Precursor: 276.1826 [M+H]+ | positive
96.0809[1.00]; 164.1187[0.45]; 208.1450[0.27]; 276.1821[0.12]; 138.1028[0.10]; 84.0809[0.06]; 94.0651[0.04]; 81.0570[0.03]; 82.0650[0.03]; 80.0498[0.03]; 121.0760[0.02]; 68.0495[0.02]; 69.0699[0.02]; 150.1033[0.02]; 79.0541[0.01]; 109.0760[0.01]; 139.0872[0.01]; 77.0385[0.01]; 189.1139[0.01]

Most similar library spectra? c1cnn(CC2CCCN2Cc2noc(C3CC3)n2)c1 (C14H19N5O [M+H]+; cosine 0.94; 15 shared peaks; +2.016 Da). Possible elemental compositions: C11H22FN5O2 (-1.6 ppm), C14H21N5O (+2.6 ppm), C12H26N3O2P (-3.4 ppm), C13H26ClN3O (-4.1 ppm), C9H21F4N5 (+7.3 ppm); 8 CHNOPSFCl formulas within 10 ppm. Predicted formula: C14H21N5O. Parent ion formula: C14H22N5O+. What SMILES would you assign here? CC(C)c1nc(CN2CCCC2Cn2cccn2)no1. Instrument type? Bruker timsTOF Pro 2. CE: 20/40/60 eV combined. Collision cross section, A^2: 163.6.
